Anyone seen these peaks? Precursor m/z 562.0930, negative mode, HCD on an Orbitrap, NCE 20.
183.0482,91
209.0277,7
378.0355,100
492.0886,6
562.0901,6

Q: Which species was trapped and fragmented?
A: [M-H]-
Q: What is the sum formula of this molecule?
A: C25H20F7NO4S
Q: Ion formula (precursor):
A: C25H19F7NO4S-
Q: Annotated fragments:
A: 492.0886 C22H17F7NO2S-, 209.0277 C10H9O3S-, 183.0482 C9H11O2S-
Q: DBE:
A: 13
Q: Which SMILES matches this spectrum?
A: CCS(=O)(=O)c1ccc(CC(=O)Nc2ccc(-c3ccc(C(O)(C(F)(F)F)C(F)(F)F)cc3F)cc2)cc1
